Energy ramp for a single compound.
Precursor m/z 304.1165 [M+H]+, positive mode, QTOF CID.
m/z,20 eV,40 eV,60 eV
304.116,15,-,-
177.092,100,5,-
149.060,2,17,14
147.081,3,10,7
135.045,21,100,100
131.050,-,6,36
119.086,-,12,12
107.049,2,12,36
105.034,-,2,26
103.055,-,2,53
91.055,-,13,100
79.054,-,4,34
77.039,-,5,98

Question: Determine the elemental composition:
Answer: C14H16F3NO3
Question: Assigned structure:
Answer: CC1(C)Cc2cccc(OCC(=O)NCC(F)(F)F)c2O1
